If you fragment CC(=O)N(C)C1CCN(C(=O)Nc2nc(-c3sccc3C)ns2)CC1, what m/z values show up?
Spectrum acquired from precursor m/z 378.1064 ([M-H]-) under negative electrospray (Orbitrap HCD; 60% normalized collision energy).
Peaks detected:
  Peak: 41.9981 / 0.043
  Peak: 72.0450 / 0.104
  Peak: 96.0198 / 0.024
  Peak: 109.0112 / 0.028
  Peak: 150.0667 / 0.122
  Peak: 181.1087 / 0.222
  Peak: 223.1194 / 1.000
